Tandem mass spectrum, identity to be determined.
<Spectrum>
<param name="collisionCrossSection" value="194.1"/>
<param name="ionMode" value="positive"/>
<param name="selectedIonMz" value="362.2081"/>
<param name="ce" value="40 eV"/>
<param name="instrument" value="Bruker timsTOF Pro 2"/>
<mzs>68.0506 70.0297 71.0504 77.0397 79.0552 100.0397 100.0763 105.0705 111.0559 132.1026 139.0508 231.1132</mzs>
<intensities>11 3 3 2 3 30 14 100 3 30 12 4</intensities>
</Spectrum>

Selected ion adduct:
[M+H]+
Write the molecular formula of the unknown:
C19H27N3O4
Structure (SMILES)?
COC1CN(C(=O)NC2CCN(Cc3ccc(C)cc3)C2=O)CC1OC
Name:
(3R,4S)-3,4-dimethoxy-N-{1-[(4-methylphenyl)methyl]-2-oxopyrrolidin-3-yl}pyrrolidine-1-carboxamide
